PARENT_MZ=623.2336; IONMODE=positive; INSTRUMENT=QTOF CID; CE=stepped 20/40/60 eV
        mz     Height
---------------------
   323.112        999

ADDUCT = [2M+Na]+
FORMULA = C15H16N4O3
FRAGMENTS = 323.112 C15H16N4NaO3+
